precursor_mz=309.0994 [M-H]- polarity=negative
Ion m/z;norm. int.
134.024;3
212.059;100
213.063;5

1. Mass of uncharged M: 310.1066
2. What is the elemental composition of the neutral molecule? C16H14N4O3
3. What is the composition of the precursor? C16H13N4O3-
4. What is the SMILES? n1nc(COc2ccc(NC(=O)c3ccncc3)cc2)oc1C
5. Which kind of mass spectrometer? Bruker timsTOF Pro 2
6. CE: 20 eV
7. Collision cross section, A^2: 187.3
